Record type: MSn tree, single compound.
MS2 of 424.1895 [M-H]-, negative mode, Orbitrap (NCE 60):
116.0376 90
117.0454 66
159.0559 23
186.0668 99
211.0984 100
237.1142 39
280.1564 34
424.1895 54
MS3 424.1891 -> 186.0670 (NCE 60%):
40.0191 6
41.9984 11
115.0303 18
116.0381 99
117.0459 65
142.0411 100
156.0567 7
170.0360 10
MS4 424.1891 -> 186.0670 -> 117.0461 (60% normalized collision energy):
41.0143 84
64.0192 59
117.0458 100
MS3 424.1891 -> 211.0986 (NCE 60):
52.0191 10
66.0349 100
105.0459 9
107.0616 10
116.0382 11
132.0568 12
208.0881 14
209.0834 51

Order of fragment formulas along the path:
C24H22N7O- -(C14H14N4)-> C10H8N3O- -(C3H3NO)-> C7H5N2-
C24H22N7O- -(C12H11N3O)-> C12H11N4-
1. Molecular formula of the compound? C24H23N7O
2. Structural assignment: O=C(c1ccc2nc[nH]c2c1)N1CCN(c2nc(-c3ccccn3)nc3c2CCC3)CC1
